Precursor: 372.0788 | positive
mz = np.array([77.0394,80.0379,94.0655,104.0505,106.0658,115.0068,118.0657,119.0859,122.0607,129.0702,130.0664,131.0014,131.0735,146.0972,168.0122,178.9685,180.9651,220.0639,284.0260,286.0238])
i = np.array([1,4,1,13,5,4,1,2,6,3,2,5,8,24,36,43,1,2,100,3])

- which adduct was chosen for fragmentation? [M+H]+
- Formulas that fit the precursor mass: C15H18ClN3O4S (+2.3 ppm), C21H13N3O2S (-3.6 ppm), C24H9N3O2 (+5.5 ppm), C16H13N5O4S (+7.3 ppm), C10H16ClF2N7O2S (-7.4 ppm); 142 CHNOPSFCl formulas within 10 ppm
- Give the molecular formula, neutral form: C15H18ClN3O4S
- Fragment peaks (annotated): 284.0260 C11H11ClN3O2S+; 178.9685 C4H4ClN2O2S+; 168.0122 C7H6NO2S+; 146.0972 C10H12N+; 104.0505 C7H6N+
- Candidate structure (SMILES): CCC(Cc1ccc(NS(=O)(=O)c2c(Cl)cnn2C)cc1)C(=O)O
- Instrument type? Bruker timsTOF Pro 2
- Collision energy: 40 eV
- CCS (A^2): 171.9
